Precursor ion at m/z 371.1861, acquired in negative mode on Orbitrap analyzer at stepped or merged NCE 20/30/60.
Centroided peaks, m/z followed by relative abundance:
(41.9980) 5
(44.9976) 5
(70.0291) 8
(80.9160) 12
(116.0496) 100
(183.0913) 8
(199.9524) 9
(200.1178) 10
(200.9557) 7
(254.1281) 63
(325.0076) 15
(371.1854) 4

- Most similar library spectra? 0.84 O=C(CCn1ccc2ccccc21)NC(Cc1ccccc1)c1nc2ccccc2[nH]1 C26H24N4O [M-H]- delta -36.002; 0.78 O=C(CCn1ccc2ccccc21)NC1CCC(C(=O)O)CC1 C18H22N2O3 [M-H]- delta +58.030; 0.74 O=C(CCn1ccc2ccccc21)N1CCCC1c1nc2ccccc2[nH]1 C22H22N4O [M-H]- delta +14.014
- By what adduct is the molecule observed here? [M-H]-
- Neutral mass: 372.1950
- Chemical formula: C23H24N4O
- Write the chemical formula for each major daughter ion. 254.1281 C15H16N3O-, 200.1178 C12H14N3-, 183.0913 C12H11N2-, 116.0496 C8H6N-, 70.0291 C3H4NO-
- How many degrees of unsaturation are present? 14
- Best-matching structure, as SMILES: O=C(CCn1ccc2ccccc21)N1CCCCC1c1nc2ccccc2[nH]1
